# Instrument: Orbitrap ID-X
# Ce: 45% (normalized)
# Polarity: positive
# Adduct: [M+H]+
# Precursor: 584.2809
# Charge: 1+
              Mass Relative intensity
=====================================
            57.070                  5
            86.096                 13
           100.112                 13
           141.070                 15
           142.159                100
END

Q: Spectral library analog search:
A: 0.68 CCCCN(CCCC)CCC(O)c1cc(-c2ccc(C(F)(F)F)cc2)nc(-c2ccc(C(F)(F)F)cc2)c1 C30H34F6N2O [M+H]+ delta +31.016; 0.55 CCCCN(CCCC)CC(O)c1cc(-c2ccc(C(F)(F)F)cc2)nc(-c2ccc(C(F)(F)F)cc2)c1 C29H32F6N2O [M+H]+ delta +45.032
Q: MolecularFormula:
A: C33H43Cl2N3O2
Q: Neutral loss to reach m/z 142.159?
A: C24H24Cl2N2O2
Q: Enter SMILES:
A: CC(C)CN(CC(=O)N1CCN(CC(OCc2ccc3ccccc3c2)c2ccc(Cl)cc2Cl)CC1)CC(C)C
